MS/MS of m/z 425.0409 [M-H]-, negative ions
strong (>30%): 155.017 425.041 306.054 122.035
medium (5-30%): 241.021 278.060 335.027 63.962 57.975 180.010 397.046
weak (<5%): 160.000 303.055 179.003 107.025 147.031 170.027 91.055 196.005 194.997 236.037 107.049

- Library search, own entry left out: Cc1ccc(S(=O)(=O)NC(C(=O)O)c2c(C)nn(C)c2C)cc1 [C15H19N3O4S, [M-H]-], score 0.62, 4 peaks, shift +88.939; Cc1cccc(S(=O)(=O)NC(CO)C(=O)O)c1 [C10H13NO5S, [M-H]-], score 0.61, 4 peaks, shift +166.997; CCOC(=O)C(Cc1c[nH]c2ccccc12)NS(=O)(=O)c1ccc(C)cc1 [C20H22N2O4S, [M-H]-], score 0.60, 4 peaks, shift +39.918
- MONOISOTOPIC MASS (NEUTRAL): 426.0490
- What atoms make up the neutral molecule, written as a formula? C16H18N4O4S3
- Peak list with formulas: 397.046 C15H17N4O3S3-; 335.027 C13H11N4O3S2-; 241.021 C8H9N4OS2-; 155.017 C7H7O2S-; 63.962 O2S-
- Functional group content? amide; lactam; sulfonamide; thioether; benzene ring
- Give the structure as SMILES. CCSc1nnc(NC(=O)C2CCC(=O)N2S(=O)(=O)c2ccc(C)cc2)s1
- Identify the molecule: N-[5-(ETHYLSULFANYL)-1,3,4-THIADIAZOL-2-YL]-1-(4-METHYLBENZENESULFONYL)-5-OXOPYRROLIDINE-2-CARBOXAMIDE
- Instrument: Orbitrap ID-X
- CE: stepped or merged NCE 20/30/45/60
